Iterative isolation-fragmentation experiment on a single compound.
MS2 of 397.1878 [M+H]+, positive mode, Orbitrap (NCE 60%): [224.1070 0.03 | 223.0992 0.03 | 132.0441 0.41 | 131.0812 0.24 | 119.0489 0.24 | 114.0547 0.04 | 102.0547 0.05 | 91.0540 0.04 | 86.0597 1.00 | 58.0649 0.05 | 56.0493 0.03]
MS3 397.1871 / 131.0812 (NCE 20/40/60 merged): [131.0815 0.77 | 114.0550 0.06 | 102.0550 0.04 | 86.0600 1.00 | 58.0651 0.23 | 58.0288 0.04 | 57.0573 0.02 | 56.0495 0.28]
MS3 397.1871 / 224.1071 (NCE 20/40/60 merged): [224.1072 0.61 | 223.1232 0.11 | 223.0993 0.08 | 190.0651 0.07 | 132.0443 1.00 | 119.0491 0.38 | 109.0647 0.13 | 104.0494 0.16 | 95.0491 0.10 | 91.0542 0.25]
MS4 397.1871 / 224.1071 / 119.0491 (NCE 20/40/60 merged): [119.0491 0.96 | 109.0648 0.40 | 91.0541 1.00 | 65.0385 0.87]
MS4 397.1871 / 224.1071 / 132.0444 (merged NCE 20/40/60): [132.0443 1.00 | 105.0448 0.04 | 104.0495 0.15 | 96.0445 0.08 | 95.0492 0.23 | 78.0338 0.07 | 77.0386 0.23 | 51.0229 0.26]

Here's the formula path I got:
C21H25N4O4+, minus C16H14N2O2 gives C5H11N2O2+
C21H25N4O4+, minus C6H11N3O3 gives C15H14NO+, minus C7H7N gives C8H7O+
C21H25N4O4+, minus C6H11N3O3 gives C15H14NO+, minus C7H8 gives C8H6NO+
Proposed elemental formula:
C21H24N4O4
Candidate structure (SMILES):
Cc1ccc(C(=O)Nc2cccc(CNC(=O)N3CCOC(C(N)=O)C3)c2)cc1
